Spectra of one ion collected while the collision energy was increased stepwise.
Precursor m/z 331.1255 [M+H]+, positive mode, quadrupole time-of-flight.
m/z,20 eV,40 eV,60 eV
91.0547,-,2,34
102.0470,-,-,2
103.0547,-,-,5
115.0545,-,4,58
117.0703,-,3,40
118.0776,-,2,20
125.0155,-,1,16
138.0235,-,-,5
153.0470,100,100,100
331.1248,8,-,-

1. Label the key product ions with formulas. 153.0470 C9H10Cl+, 125.0155 C7H6Cl+, 118.0776 C9H10+, 117.0703 C9H9+, 115.0545 C9H7+, 91.0547 C7H7+
2. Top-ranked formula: C15H23ClN2O2S
3. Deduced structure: O=S(=O)(NCC)C1CCN(Cc2c(C)cc(Cl)cc2C)C1
